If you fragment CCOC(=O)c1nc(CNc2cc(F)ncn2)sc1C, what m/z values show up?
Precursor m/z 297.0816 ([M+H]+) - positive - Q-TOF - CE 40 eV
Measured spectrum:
126.0466 (100.0) [C5H5FN3+] 138.0011 (41.9) [C6H4NOS+] 223.0452 (34.9) [C9H8FN4S+] 170.0184 (17.5) 100.0219 (16.6) [C4H6NS+] 110.0061 (16.3) [C5H4NS+] 124.0309 (12.3) [C5H3FN3+] 127.0411 (10.8) 169.0106 (8.0) 137.0390 (6.5) 97.0199 (6.4) [C4H2FN2+] 126.0016 (5.6) 156.0114 (5.1) [C6H6NO2S+] 190.0649 (4.8) 82.9955 (4.2) [C4H3S+] 176.0281 (3.7) 196.0344 (2.9) 138.0463 (2.7)
